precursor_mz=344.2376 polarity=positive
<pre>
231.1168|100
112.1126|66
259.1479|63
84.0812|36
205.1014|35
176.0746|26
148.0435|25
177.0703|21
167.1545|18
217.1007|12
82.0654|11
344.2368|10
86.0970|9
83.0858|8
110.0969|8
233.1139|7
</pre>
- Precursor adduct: [M+H]+
- So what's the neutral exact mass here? 343.2293
- So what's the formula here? C17H33N3O2S
- Top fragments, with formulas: 259.1479 C12H23N2O2S+; 231.1168 C10H19N2O2S+; 217.1007 C9H17N2O2S+; 176.0746 C7H14NO2S+; 167.1545 C10H19N2+; 148.0435 C5H10NO2S+; 112.1126 C7H14N+; 84.0812 C5H10N+
- Structure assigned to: 1'-[(3,5-dimethylpiperidin-1-yl)sulfonyl]-1,4'-bipiperidine
- Write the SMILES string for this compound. CC1CC(C)CN(S(=O)(=O)N2CCC(N3CCCCC3)CC2)C1
- Which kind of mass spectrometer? Bruker timsTOF Pro 2
- Collision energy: 40 eV
- CCS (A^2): 181.0
